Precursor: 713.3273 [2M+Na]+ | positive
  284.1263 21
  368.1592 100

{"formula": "C18H23N3O4", "fragments": "368.1592 C18H23N3NaO4+, 284.1263 C15H19NNaO3+", "smiles": "C(=O)(COc1cccc(C(C)C)c1)N1CCOC(c2noc(C)n2)C1", "instrument": "Bruker timsTOF Pro 2", "collision_energy": "60 eV", "ccs": "265.8"}
